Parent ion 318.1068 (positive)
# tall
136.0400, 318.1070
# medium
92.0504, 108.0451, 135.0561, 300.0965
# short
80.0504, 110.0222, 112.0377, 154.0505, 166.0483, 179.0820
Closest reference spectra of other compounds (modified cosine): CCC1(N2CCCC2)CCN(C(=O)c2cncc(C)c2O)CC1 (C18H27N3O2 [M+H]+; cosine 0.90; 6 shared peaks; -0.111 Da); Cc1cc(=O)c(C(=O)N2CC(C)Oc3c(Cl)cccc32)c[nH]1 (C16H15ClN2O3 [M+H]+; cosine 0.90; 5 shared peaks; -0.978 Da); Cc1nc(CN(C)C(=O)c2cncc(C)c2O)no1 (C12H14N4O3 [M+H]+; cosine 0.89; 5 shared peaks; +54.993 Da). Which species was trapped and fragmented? [M+H]+. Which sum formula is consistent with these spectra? C13H14F3N3O3. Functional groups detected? amide; lactam; pyridine; trifluoromethyl. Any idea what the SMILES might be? Cc1cncc(C(=O)NC2CCN(CC(F)(F)F)C2=O)c1O. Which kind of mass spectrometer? Bruker timsTOF Pro 2. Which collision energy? stepped 20/40/60 eV. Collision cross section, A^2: 167.9.
